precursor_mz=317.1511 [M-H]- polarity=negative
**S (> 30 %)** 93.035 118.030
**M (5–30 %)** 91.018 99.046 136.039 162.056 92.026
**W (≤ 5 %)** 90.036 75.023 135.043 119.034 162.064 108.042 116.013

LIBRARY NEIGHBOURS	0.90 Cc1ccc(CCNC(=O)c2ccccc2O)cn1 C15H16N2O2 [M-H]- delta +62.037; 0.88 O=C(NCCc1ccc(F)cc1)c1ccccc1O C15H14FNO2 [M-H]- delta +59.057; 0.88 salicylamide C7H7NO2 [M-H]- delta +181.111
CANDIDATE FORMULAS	C17H22N2O4 (+1.3 ppm), C11H23N6O3P (+4.6 ppm), C11H24F2N2O6 (-5.9 ppm), C15H21F3N2O2 (+9.0 ppm); 33 CHNOPSFCl formulas within 10 ppm
FORMULA	C17H22N2O4
PRECURSOR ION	C17H21N2O4-
FRAGMENTS	136.039 C7H6NO2-, 118.030 C7H4NO-, 99.046 C5H7O2-, 93.035 C6H5O-, 91.018 C6H3O-
GROUPS	amide; phenol; benzene ring; piperidine; morpholine
NAME	2-[3-(morpholine-4-carbonyl)piperidine-1-carbonyl]phenol
SMILES	O=C(c1ccccc1O)N1CCCC(C(=O)N2CCOCC2)C1
INSTRUMENT	Bruker timsTOF Pro 2
COLLISION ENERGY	60 eV
CCS	173.0
